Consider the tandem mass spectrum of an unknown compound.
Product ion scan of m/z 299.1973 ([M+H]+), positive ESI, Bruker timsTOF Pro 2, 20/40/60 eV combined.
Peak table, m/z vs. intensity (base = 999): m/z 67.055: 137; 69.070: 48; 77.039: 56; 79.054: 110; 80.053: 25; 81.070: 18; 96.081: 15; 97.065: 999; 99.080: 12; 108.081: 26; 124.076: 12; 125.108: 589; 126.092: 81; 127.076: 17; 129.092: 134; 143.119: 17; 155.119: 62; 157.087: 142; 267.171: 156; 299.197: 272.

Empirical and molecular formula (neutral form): C15H26N2O4. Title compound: 2-{1-[4-(methoxymethyl)oxane-4-carbonyl]piperidin-3-yl}acetamide. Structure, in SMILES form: COCC1(C(=O)N2CCCC(CC(N)=O)C2)CCOCC1.
